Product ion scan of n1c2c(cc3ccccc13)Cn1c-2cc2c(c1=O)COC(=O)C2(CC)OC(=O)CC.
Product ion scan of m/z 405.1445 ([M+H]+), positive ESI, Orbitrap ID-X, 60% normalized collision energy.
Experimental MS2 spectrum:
246.0790	32 C16H10N2O+
248.0946	53 C16H12N2O+
259.1233	17 C18H15N2+
272.0946	17 C18H12N2O+
273.1026	31 C18H13N2O+
275.1184	32 C18H15N2O+
285.1028	40 C19H13N2O+
287.1187	17 C19H15N2O+
303.1135	31 C19H15N2O2+
305.1288	30 C19H17N2O2+
317.0924	100 C19H13N2O3+
331.1077	14 C20H15N2O3+
